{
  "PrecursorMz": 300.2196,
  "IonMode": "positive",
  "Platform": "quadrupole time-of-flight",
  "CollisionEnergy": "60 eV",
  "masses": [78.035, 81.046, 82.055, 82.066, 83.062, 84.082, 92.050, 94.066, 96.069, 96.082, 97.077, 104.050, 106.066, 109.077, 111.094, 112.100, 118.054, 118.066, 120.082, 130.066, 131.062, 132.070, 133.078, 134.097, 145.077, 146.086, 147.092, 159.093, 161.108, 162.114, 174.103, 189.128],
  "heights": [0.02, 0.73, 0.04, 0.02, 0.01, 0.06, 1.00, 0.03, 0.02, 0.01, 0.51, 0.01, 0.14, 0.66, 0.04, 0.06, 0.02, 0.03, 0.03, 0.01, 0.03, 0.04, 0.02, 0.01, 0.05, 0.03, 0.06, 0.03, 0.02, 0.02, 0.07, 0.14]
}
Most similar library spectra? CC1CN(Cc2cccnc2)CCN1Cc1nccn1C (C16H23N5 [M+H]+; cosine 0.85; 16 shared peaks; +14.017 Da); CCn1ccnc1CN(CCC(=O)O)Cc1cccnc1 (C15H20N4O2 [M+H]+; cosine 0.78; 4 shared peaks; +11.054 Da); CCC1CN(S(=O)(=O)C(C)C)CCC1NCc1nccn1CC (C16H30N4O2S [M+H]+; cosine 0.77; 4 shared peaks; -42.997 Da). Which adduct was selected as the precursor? [M+H]+. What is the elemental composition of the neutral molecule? C17H25N5. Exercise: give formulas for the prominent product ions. 109.077 C6H9N2+, 106.066 C7H8N+, 97.077 C5H9N2+, 92.050 C6H6N+, 81.046 C4H5N2+. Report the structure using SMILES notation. CCn1ccnc1CN1CCN(Cc2cccnc2)CC1C. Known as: 1-[(1-ethyl-1H-imidazol-2-yl)methyl]-2-methyl-4-[(pyridin-3-yl)methyl]piperazine.
